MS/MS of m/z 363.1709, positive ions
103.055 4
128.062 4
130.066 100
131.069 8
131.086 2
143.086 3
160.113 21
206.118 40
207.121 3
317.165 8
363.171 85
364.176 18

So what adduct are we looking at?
[M+H]+
Q: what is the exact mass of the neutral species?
362.1630
Which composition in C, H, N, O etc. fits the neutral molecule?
C22H22N2O3
Give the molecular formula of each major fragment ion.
317.165 C21H21N2O+; 206.118 C12H16NO2+; 160.113 C11H14N+; 130.066 C9H8N+; 103.055 C8H7+
Determine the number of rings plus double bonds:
13
Annotated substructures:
carboxylic acid, amide, benzene ring, indole, piperidine
Proposed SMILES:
O=C(Cc1c[nH]c2ccccc12)N1CCC(C(=O)O)(c2ccccc2)CC1
What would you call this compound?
1-[2-(1H-indol-3-yl)acetyl]-4-phenylpiperidine-4-carboxylic acid
Instrument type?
Bruker timsTOF Pro 2
Collision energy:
stepped 20/40/60 eV
CCS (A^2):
190.3
